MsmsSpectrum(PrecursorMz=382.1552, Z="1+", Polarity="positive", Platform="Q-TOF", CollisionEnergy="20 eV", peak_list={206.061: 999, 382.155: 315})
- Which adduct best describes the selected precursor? [M+H]+
- Mass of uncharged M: 381.1477
- Candidate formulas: C24H19N3O2 (+0.5 ppm), C11H21ClF5N7 (+3.2 ppm), C17H16FN9O (+4.6 ppm), C13H21F2N5O6 (+5.1 ppm), C11H27ClF2N5O3P (-7.6 ppm); 96 CHNOPSFCl formulas within 10 ppm
- What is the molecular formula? C24H19N3O2
- The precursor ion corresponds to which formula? C24H20N3O2+
- Assign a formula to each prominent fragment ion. 206.061 C14H8NO+
- What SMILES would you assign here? c1cc(NC(=O)c2ccccc2-c2ccccc2C#N)ccc1N1CCCC1=O
- Name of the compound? 2'-cyano-N-[4-(2-oxopyrrolidin-1-yl)phenyl]-[1,1'-biphenyl]-2-carboxamide
